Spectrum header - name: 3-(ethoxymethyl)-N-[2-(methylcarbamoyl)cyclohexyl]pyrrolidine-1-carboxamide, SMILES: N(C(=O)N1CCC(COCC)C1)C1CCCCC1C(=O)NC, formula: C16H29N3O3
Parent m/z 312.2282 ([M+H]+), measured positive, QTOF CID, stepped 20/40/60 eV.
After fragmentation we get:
msms:
- {m_z: 79.0543, I: 0.06, assignment: "C6H7+"}
- {m_z: 81.0698, I: 0.17, assignment: "C6H9+"}
- {m_z: 83.0855, I: 0.04, assignment: "C6H11+"}
- {m_z: 84.0807, I: 0.15, assignment: "C5H10N+"}
- {m_z: 109.0648, I: 0.12, assignment: "C7H9O+"}
- {m_z: 112.0757, I: 0.06, assignment: "C6H10NO+"}
- {m_z: 124.0760, I: 0.04, assignment: "C7H10NO+"}
- {m_z: 126.0918, I: 0.03, assignment: "C7H12NO+"}
- {m_z: 128.0709, I: 0.04, assignment: "C6H10NO2+"}
- {m_z: 130.1230, I: 0.47, assignment: "C7H16NO+"}
- {m_z: 140.1072, I: 0.08, assignment: "C8H14NO+"}
- {m_z: 156.1024, I: 0.11, assignment: "C8H14NO2+"}
- {m_z: 183.1134, I: 0.21, assignment: "C9H15N2O2+"}
- {m_z: 281.1864, I: 1.00, assignment: "C15H25N2O3+"}
- {m_z: 312.2286, I: 0.05, assignment: "C16H30N3O3+"}
CCS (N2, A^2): 177.2
